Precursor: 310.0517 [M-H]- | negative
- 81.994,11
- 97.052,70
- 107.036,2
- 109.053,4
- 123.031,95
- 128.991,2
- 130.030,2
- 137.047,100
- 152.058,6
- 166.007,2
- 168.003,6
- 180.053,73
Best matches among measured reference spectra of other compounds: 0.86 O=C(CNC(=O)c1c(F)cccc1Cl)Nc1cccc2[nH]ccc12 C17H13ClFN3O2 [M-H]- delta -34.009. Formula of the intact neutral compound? C12H11ClFN5O2. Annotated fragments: 180.053 C6H6N5O2-, 168.003 C8H4ClFN-, 152.058 C5H6N5O-, 137.047 C5H5N4O-, 123.031 C4H3N4O-, 109.053 C4H5N4-, 97.052 C3H5N4-, 81.994 C3NO2-. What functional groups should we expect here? amide, benzene ring, aryl fluoride, aryl chloride. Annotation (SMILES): Cc1nc(NC(=O)CNC(=O)c2c(F)cccc2Cl)n[nH]1. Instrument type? Bruker timsTOF Pro 2. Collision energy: 40 eV. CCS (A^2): 172.9.
